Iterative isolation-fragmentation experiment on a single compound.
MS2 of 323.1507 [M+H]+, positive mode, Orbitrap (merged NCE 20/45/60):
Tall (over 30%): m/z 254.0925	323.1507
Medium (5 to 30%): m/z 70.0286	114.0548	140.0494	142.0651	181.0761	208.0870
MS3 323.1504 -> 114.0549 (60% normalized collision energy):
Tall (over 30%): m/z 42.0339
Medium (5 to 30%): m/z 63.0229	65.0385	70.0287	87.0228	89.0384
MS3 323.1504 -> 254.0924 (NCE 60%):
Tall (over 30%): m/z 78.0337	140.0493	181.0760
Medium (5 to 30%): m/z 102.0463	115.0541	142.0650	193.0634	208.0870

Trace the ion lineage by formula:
C18H19N4O2+ -(C13H11N3)-> C5H8NO2+
Question: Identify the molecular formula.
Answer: C18H18N4O2
Question: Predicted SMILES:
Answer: Cc1cc(-c2ccccc2)nc2cc(C(=O)N3CCOCC3)nn12
